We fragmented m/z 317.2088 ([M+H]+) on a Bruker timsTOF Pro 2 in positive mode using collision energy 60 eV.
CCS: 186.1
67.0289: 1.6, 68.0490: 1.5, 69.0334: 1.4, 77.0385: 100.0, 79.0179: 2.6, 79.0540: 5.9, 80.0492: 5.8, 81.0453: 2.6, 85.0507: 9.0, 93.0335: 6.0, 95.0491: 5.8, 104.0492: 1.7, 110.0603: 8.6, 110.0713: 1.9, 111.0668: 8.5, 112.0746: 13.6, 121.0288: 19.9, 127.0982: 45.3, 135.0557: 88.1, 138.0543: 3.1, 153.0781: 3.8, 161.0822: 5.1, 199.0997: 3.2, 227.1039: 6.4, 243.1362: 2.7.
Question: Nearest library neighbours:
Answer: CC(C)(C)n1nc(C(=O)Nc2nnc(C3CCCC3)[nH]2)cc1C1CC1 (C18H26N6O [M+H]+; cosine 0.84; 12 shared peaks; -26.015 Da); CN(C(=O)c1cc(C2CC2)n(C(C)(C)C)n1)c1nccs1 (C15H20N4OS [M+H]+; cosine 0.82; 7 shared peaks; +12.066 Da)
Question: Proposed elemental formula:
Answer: C16H24N6O
Question: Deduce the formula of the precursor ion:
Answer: C16H25N6O+
Question: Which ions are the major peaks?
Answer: 135.0557 C7H7N2O+, 127.0982 C5H11N4+, 121.0288 C5H3N3O+, 111.0668 C4H7N4+, 85.0507 C2H5N4+
Question: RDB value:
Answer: 8
Question: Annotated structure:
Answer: CC(C)c1nnc(NC(=O)c2cc(C3CC3)n(C(C)(C)C)n2)[nH]1
